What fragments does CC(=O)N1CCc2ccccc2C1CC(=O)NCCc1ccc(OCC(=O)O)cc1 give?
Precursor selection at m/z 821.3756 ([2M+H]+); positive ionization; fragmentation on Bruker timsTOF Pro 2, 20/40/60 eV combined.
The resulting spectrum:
m_z <- c(132.080, 174.092, 175.086, 216.103, 238.109, 411.191)
int <- c(9, 37, 3, 21, 3, 100)
ion <- c("C9H10N+", "C11H12NO+", "C10H11N2O+", "C13H14NO2+", "C12H16NO4+", "C23H27N2O5+")
CCS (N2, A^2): 267.0
